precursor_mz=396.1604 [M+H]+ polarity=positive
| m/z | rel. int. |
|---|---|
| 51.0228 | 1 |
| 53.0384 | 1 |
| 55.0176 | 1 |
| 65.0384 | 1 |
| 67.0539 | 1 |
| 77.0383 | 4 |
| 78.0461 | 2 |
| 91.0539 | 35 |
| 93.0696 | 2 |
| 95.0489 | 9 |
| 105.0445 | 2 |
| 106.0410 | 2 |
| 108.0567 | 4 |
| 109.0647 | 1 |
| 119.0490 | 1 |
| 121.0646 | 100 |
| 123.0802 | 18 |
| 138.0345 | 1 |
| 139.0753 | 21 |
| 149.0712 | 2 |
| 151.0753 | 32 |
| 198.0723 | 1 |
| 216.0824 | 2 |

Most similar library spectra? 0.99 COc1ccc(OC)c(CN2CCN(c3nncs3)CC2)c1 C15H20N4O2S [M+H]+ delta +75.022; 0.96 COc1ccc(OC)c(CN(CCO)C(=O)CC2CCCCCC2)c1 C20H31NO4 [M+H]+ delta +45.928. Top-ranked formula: C23H22FNO4. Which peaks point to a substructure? 91.0539 = benzyl/tropylium, 77.0383 = phenyl. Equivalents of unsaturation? 13. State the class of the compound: Benzene and substituted derivatives / Diphenylethers. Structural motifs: amide, methoxy, benzene ring, aryl fluoride. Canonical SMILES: c1ccccc1Oc1ccc(F)cc1N(Cc1cc(OC)ccc1OC)C(C)=O. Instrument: Orbitrap ID-X. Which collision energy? NCE 60.
